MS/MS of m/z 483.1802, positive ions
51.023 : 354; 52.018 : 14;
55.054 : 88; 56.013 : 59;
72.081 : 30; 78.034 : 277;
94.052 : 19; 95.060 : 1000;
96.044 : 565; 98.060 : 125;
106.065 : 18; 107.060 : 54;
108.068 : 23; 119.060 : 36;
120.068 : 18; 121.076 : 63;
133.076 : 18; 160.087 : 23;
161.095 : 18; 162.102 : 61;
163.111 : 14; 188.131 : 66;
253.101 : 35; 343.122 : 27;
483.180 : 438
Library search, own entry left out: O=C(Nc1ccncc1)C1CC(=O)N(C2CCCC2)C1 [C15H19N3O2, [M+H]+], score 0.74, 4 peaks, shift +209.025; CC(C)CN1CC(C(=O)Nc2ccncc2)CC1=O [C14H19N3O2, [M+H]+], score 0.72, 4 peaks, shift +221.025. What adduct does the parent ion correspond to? [M+H]+. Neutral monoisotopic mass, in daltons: 482.1736. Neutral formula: C23H26N6O4S. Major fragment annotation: 162.102 C9H12N3+; 121.076 C7H9N2+; 98.060 C5H8NO+; 96.044 C5H6NO+; 95.060 C5H7N2+; 78.034 C5H4N+; 55.054 C4H7+; 51.023 C4H3+. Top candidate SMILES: Cc1ccc(-c2noc(C(=O)N3CCCC3)n2)cc1S(=O)(=O)N1CCN(c2ccccn2)CC1. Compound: 1-{2-METHYL-5-[5-(PYRROLIDINE-1-CARBONYL)-1,2,4-OXADIAZOL-3-YL]BENZENESULFONYL}-4-(PYRIDIN-2-YL)PIPERAZINE. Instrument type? Orbitrap ID-X, MSn scans merged into one pseudo-MS2. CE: NCE 20/40/45/60 merged.
